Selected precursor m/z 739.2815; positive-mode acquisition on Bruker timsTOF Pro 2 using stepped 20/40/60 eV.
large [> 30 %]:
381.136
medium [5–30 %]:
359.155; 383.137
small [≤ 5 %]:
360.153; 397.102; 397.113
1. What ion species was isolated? [2M+Na]+
2. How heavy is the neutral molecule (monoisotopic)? 358.1463
3. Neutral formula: C18H22N4O2S
4. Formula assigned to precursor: C36H44N8NaO4S2+
